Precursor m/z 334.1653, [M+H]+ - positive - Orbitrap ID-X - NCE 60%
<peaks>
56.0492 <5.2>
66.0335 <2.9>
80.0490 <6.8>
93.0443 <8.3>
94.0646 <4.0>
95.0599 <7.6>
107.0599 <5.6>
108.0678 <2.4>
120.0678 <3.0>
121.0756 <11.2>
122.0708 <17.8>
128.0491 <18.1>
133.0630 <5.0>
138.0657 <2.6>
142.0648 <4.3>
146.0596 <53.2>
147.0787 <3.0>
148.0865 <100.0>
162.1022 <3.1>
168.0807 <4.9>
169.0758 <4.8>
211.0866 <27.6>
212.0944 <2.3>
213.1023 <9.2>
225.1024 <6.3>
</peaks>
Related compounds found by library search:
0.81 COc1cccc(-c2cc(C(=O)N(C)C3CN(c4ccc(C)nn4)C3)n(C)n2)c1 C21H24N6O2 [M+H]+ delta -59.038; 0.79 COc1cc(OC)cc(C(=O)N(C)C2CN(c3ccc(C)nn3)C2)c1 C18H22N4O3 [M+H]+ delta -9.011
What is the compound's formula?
C19H19N5O
Product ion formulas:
211.0866 C13H11N2O+; 148.0865 C8H10N3+; 128.0491 C9H6N+; 122.0708 C6H8N3+; 121.0756 C7H9N2+
What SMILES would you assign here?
c12ccccc1ccnc2C(=O)N(C)C1CN(c2ccc(C)nn2)C1
